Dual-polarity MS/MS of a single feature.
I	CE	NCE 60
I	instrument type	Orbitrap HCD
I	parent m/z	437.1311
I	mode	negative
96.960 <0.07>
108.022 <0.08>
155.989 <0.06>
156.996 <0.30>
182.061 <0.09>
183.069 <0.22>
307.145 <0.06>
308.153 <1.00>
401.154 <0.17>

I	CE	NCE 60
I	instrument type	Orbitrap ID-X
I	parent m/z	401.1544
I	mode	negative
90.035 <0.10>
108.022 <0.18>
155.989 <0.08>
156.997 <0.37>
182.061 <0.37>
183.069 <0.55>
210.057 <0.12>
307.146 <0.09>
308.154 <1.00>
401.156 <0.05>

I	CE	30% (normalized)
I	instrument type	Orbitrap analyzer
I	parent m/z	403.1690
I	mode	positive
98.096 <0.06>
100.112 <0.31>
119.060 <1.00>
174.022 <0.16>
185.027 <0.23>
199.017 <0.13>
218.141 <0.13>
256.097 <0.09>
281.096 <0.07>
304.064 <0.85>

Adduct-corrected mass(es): 402.1617 from 437.1311 as [M+Cl]-; 402.1617 from 401.1544 as [M-H]-; 402.1617 from 403.1690 as [M+H]+.
Q: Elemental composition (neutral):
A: C21H26N2O4S
Q: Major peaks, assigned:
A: from the [M-H]- precursor, 156.997 C6H5O3S-, 155.989 C6H4O3S-, 90.035 C6H4N-
Q: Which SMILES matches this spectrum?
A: CCOc1ccc(S(=O)(=O)Nc2ccccc2C(=O)NC2CCCCC2)cc1
